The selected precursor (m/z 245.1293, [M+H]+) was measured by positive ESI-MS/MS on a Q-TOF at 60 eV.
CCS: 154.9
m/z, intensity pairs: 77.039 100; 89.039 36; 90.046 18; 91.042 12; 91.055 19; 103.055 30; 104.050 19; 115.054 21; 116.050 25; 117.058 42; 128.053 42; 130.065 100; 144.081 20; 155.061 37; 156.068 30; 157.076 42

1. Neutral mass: 244.1212
2. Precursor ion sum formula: C14H17N2O2+
3. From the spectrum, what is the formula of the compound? C14H16N2O2
4. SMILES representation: c1nn(-c2ccccc2)c(CCC)c1C(=O)OC
